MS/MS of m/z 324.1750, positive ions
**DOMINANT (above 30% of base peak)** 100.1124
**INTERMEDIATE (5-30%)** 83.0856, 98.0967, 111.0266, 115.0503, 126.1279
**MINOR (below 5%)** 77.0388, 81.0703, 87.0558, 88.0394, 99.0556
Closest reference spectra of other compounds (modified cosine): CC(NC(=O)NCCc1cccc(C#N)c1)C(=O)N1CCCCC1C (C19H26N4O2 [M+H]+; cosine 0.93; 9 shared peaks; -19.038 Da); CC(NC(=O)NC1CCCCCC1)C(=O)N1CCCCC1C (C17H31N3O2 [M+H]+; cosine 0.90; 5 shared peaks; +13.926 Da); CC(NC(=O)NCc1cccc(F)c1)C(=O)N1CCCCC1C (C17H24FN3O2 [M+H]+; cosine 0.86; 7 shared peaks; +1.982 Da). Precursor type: [M+H]+. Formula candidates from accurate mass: C14H19F2N7 (+2.2 ppm), C16H25N3O2S (+3.0 ppm), C12H25N3O7 (-4.7 ppm); 28 CHNOPSFCl formulas within 10 ppm. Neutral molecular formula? C16H25N3O2S. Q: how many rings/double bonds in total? 6. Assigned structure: C(=O)(NCCc1cccs1)NC(C)C(=O)N1CCCCC1C. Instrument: Bruker timsTOF Pro 2. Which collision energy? 60 eV. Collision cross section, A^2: 254.1.
